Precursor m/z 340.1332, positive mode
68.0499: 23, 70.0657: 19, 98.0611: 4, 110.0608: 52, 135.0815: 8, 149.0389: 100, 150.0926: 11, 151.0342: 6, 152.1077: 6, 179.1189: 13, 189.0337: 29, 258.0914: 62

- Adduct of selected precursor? [M+H]+
- MONOISOTOPIC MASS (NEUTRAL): 339.1253
- What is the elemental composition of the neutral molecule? C15H21N3O4S
- Mass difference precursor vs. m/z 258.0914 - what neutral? C5H6O
- Compound: N-[(3,5-dimethyl-1,2-oxazol-4-yl)methyl]-2-(5-methylfuran-2-yl)pyrrolidine-1-sulfonamide
- SMILES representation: c1cc(C2CCCN2S(=O)(=O)NCc2c(C)noc2C)oc1C
- Instrument: Bruker timsTOF Pro 2
- Which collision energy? 20/40/60 eV combined
- CCS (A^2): 173.8
